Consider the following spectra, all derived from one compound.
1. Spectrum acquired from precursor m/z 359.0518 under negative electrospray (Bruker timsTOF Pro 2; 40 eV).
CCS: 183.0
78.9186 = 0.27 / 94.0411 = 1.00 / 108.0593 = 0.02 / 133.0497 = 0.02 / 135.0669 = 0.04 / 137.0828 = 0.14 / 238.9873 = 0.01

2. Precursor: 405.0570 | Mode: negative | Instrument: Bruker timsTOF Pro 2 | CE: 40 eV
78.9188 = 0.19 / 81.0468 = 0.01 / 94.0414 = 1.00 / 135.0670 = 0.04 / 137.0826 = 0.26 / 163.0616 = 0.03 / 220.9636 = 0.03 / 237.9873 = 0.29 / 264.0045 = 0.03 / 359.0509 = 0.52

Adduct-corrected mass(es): 360.0591 from 359.0518 as [M-H]-; 360.0588 from 405.0570 as [M+HCOO]-.
Question: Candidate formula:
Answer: C16H17BrN4O
Question: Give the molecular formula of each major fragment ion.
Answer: from the [M+HCOO]- precursor, 359.0509 C16H16BrN4O-, 237.9873 C10H9BrNO-, 137.0826 C6H9N4-, 94.0414 C4H4N3-, 78.9188 Br-
Question: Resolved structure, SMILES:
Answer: O=C(NCCNc1cnccn1)C1CC1c1ccc(Br)cc1
